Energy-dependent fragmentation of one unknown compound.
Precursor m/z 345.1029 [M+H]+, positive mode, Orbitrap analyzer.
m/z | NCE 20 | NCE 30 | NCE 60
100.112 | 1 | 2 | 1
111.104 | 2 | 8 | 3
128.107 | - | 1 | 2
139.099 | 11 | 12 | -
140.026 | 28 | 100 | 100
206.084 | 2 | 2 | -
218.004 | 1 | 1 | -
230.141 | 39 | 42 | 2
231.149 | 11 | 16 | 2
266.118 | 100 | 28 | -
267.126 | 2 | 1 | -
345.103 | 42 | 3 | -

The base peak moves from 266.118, C14H19ClN2O+, at the lowest energy to 140.026, C7H7ClN+, at the highest.
1. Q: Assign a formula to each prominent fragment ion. 266.118 C14H19ClN2O+; 231.149 C14H19N2O+; 230.141 C14H18N2O+; 140.026 C7H7ClN+; 139.099 C8H13NO+
2. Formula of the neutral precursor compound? C15H21ClN2O3S
3. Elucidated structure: CC1CCN(C(=O)CN(c2ccccc2Cl)S(C)(=O)=O)CC1
4. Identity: N-(2-chlorophenyl)-N-[2-(4-methyl-1-piperidinyl)-2-oxoethyl]methanesulfonamide
